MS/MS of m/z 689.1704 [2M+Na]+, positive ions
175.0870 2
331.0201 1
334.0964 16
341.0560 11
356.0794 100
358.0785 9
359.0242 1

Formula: C14H15N5O3S
Groups: benzene ring
Smiles: CCOc1ccc(-c2noc(Cn3cnnc3S(C)=O)n2)cc1
Instrument: Bruker timsTOF Pro 2
Collision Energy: 40 eV
Ccs: 244.0
